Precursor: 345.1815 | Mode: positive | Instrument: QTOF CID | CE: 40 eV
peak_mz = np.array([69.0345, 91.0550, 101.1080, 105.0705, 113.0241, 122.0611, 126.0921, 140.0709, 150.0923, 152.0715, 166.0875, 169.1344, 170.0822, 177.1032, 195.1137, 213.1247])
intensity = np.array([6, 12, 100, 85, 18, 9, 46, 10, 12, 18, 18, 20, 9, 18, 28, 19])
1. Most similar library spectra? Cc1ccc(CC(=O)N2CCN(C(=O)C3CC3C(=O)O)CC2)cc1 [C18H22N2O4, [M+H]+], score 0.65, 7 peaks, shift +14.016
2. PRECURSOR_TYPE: [M+H]+
3. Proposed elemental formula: C19H24N2O4
4. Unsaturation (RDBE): 9
5. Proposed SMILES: O=C(CCc1ccccc1)N1CCCN(C(=O)C2(C(=O)O)CC2)CC1
